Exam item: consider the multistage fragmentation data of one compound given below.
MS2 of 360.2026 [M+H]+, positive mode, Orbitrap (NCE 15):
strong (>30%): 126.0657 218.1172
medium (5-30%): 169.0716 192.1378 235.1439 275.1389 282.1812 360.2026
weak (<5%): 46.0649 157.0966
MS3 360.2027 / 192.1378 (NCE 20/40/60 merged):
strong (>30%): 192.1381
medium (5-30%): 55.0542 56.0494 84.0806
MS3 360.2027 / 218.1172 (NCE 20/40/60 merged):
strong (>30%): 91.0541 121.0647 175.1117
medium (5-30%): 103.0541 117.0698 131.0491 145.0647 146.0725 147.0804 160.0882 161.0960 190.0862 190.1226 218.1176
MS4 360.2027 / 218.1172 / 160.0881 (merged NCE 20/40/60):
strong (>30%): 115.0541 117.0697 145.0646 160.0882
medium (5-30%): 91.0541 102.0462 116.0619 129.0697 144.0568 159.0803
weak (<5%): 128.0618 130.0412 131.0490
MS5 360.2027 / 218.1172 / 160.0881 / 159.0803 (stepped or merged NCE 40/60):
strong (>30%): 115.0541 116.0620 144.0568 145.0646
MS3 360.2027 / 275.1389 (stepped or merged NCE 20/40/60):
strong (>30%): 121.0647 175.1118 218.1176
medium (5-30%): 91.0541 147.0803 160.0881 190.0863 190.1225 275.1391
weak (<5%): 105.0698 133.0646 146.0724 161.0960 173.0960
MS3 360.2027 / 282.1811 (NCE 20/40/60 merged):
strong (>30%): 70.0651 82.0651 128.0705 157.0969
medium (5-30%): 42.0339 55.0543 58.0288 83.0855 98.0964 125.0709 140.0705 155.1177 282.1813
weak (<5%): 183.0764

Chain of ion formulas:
C18H26N5O3+, minus C6H8N4O2 gives C12H18NO+
C18H26N5O3+, minus C5H10N4O gives C13H16NO2+, minus C2H4NO gives C11H12O+, minus H gives C11H11O+
Q: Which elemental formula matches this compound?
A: C18H25N5O3
Q: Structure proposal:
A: COc1cccc(C2CCN(C(=O)NCc3nc(N(C)C)no3)CC2)c1
